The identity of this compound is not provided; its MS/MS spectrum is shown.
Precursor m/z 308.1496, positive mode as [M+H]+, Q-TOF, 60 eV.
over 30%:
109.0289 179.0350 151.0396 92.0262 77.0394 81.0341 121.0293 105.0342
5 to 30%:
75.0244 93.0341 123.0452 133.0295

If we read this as [M+H]+, the neutral should be 308.1496 - 1.0073 = 307.1423 Da.
26 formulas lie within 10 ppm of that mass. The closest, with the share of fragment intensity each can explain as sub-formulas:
C16H21NO5 +1.1 ppm, 94%
C14H18FN5O2 -6.9 ppm, 87%
C15H22N3O2P -8.6 ppm, 87%
Preferred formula C16H21NO5 -- +1.1 ppm, RDBE 7, strongest fragment support.
Taking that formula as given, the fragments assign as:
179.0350 C9H7O4+, loss of C7H15NO
151.0396 C8H7O3+, loss of C8H15NO2
109.0289 C6H5O2+, loss of C10H17NO3
92.0262 C6H4O+, loss of C10H18NO4
77.0394 C6H5+, loss of C10H17NO5; phenyl
Fragment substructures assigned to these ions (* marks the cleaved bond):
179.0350 *C(=O)c1cccc(OCC(=O)O)c1
151.0396 *c1cccc(OCC(=O)O)c1
92.0262 *Oc1cccc(*)c1
77.0394 *c1cccc(*)c1
It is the C16H21NO5 compound drawn as CC1(C)OCCC1CNC(=O)c1cccc(OCC(=O)O)c1.
